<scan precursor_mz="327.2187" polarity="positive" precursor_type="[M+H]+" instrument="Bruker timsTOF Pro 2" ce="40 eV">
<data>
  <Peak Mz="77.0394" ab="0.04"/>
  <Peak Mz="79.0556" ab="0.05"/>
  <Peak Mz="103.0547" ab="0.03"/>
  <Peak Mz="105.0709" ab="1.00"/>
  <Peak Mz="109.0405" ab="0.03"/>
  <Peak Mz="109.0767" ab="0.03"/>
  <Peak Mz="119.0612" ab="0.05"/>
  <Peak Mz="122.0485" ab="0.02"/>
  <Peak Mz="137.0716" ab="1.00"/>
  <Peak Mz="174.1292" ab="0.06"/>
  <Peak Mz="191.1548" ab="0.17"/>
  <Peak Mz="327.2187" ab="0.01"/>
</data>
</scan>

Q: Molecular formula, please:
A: C19H26N4O
Q: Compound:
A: N-{1-[(3-methylphenyl)methyl]pyrrolidin-3-yl}-5-(propan-2-yl)-1H-pyrazole-4-carboxamide
Q: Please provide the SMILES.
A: C1C(NC(=O)c2cn[nH]c2C(C)C)CCN1Cc1cccc(C)c1
